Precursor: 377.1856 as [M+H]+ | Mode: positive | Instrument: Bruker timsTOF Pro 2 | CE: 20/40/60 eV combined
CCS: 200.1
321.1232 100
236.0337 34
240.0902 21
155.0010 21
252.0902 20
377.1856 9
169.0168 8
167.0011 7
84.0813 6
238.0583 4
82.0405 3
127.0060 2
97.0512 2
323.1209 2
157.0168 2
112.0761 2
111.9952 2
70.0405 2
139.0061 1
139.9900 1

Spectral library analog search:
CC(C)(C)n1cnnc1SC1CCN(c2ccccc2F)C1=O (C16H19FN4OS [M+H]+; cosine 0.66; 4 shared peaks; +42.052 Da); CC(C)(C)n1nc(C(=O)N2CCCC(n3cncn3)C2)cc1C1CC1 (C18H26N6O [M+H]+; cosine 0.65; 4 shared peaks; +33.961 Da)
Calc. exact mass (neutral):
376.1778
Formula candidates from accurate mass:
C18H25ClN6O (+1.3 ppm), C20H31ClF2S (-5.3 ppm), C14H29N6O2PS (-7.2 ppm), C18H30FO5P (-8.4 ppm); 80 CHNOPSFCl formulas within 10 ppm
What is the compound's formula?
C18H25ClN6O
Diagnostic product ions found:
84.0813 = tetrahydropyridinium (piperidine type)
Known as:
N-[(1-tert-butyl-1H-1,2,4-triazol-5-yl)methyl]-3-chloro-5-(piperidine-1-carbonyl)pyridin-2-amine
Write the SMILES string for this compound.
CC(C)(C)n1ncnc1CNc1ncc(C(=O)N2CCCCC2)cc1Cl
